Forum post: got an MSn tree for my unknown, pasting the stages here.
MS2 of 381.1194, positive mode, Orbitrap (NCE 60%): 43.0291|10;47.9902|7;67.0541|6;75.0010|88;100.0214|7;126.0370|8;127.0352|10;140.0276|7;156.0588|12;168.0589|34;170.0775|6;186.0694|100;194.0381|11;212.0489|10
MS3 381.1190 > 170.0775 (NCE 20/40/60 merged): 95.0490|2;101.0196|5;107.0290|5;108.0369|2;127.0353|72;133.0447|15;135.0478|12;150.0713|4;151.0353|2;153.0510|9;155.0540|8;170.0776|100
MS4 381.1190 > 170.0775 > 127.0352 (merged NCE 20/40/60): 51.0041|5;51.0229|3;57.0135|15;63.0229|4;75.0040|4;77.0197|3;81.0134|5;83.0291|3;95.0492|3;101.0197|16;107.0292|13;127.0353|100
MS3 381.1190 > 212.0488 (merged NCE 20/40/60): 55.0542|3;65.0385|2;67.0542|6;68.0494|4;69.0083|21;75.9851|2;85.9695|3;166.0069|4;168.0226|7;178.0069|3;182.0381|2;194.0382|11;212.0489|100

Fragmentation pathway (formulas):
C17H19F2N4O2S+ -(C8H9N3O2S)-> C9H10F2N+ -(C2H5N)-> C7H5F2+
C17H19F2N4O2S+ -(C9H9F2N)-> C8H10N3O2S+
{"adduct": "[M+H]+", "formula": "C17H18F2N4O2S", "smiles": "c1(C2CC2NC(=O)Nc2nnc(C3CCOCC3)s2)c(F)cccc1F"}
